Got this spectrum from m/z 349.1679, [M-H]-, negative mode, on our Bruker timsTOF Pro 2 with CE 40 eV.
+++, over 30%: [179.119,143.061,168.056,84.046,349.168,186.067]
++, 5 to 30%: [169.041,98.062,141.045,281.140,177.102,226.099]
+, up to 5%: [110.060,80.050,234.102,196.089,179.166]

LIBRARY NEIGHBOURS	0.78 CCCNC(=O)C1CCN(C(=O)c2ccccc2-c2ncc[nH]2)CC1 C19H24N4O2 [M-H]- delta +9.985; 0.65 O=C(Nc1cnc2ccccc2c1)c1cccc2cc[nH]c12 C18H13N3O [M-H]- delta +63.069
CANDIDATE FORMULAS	C20H22N4O2 (+2.6 ppm), C10H23FN10OS (-2.7 ppm), C15H20F2N8 (-7.8 ppm); 44 CHNOPSFCl formulas within 10 ppm
FORMULA	C20H22N4O2
FRAGMENTS	186.067 C10H8N3O-; 179.119 C10H15N2O-; 169.041 C10H5N2O-; 168.056 C10H6N3-; 143.061 C9H7N2-; 141.045 C9H5N2-; 98.062 C5H8NO-; 84.046 C4H6NO-
SMILES	O=C(C1CC1)N1CC2CCC(C1)N2C(=O)c1ccccc1-c1ncc[nH]1
NAME	3-cyclopropanecarbonyl-8-[2-(1H-imidazol-2-yl)benzoyl]-3,8-diazabicyclo[3.2.1]octane
